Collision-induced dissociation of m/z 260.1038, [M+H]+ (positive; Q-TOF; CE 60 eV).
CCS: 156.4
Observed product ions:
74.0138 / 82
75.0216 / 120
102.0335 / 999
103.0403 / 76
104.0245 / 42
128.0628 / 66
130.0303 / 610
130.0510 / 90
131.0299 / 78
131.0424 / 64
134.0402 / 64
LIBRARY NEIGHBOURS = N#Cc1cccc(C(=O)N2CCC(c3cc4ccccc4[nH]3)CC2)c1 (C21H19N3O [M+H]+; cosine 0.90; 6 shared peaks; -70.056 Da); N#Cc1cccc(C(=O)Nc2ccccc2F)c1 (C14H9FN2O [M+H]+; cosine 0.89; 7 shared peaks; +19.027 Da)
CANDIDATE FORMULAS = C10H14FN3O4 (-1.2 ppm), C11H18NO4P (-3.2 ppm), C13H13N3O3 (+3.2 ppm), C8H13F4N3O2 (+8.2 ppm), C13H16ClF2N (+10.0 ppm); 22 CHNOPSFCl formulas within 10 ppm
FORMULA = C13H13N3O3
SMILES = O=C(Cn1[nH]c(=O)c2ccccc2c1=O)NC1CC1
